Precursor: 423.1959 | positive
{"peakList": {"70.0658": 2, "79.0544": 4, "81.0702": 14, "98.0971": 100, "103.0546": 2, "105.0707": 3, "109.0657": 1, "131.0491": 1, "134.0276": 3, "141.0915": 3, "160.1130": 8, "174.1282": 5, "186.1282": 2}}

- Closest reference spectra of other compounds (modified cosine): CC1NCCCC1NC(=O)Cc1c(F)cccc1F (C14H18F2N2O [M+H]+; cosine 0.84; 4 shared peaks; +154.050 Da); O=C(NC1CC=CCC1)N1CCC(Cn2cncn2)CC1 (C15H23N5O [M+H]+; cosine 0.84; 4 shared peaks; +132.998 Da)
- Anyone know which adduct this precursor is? [M+H]+
- Neutral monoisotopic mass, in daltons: 422.1875
- Possible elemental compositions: C21H30N2O5S (+2.6 ppm), C24H27ClN4O (+3.0 ppm), C19H27FN6O2S (-3.3 ppm), C18H34N2O5S2 (-5.4 ppm); 151 CHNOPSFCl formulas within 10 ppm
- what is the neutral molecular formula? C21H30N2O5S
- IHD? 8
- Output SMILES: COC(=O)C1(NC(=O)CCc2ccc(S(=O)(=O)N3CCCC3)cc2)CCCCC1
- MS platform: Bruker timsTOF Pro 2
- CE: 60 eV
- Collision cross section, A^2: 194.3
